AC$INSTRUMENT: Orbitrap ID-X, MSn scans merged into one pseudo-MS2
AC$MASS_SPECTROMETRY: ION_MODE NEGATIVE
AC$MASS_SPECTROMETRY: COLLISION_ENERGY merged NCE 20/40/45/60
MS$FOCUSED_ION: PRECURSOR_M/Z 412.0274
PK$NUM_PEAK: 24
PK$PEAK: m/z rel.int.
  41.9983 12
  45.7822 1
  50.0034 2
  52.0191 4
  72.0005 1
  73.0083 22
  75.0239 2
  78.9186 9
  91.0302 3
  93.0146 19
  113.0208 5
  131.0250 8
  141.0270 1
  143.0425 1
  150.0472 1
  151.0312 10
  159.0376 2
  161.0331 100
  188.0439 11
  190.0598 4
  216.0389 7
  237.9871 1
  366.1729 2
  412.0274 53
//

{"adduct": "[M-H]-", "formula": "C17H15BrF3N3O", "smiles": "O=C(N1CCc2[nH]nc(C(F)(F)F)c2C1)C1(c2ccc(Br)cc2)CC1"}
